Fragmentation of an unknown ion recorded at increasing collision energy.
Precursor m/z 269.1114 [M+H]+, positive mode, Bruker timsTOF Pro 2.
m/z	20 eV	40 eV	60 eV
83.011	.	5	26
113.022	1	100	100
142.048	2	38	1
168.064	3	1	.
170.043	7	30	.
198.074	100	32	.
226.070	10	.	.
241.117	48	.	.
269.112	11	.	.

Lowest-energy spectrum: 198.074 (C7H11F3NO2+) on top. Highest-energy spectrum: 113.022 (C3H4F3O+) on top.
Give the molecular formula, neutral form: C10H15F3N2O3
Predicted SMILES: C1(=O)NCCCN(C(=O)COCC(F)(F)F)C1C
